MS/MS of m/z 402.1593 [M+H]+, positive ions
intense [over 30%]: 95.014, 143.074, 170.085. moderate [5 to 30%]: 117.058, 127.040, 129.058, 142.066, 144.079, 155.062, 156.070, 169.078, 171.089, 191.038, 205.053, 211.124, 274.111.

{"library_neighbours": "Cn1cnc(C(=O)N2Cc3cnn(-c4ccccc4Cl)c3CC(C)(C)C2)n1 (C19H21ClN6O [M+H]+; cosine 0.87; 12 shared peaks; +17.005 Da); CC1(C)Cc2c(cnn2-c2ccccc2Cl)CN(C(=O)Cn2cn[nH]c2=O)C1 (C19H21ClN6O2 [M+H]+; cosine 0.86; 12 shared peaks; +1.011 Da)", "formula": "C21H24ClN3O3", "smiles": "COC(=O)C1(C(=O)N2Cc3cnn(-c4ccccc4Cl)c3CC(C)(C)C2)CC1", "instrument": "Bruker timsTOF Pro 2", "collision_energy": "60 eV", "ccs": "191.6"}
